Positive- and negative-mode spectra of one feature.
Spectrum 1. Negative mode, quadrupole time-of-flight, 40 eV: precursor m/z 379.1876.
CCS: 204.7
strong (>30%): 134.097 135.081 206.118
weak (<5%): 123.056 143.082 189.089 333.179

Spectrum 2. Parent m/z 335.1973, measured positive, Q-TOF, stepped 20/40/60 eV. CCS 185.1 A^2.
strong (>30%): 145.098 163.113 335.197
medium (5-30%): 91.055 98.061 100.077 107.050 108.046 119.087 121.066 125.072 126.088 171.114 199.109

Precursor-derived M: 334.1894 from 379.1876 as [M+HCOO]-, 334.1900 from 335.1973 as [M+H]+.
- Provide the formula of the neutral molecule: C18H26N2O4
- Major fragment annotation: from the [M+HCOO]- precursor, 333.179 C18H25N2O4-, 206.118 C12H16NO2-, 143.082 C6H11N2O2-, 135.081 C9H11O-, 134.097 C9H12N-
- Structure, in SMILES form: CC(Oc1cccc(C(C)C)c1)C(=O)N1CCC(O)(C(N)=O)CC1
